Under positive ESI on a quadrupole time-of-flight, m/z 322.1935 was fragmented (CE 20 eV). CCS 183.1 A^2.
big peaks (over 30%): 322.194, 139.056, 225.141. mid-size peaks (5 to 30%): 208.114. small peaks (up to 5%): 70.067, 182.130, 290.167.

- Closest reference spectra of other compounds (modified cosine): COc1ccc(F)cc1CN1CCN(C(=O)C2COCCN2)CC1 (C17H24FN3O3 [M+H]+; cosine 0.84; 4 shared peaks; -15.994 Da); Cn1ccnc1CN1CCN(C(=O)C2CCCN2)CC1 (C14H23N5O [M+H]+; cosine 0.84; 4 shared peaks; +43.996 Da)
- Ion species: [M+H]+
- Possible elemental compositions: C14H25F2N3O3 (-0.5 ppm), C15H29FNO3P (-2.1 ppm), C17H24FN3O2 (+3.0 ppm), C14H28FN3O2S (-7.5 ppm), C12H22F3N7 (-8.3 ppm); 19 CHNOPSFCl formulas within 10 ppm
- Proposed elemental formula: C17H24FN3O2
- Which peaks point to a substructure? 70.067 = pyrrolinium (proline/pyrrolidine immonium)
- Proposed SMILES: COc1ccc(CN2CCN(C(=O)C3CCCN3)CC2)cc1F
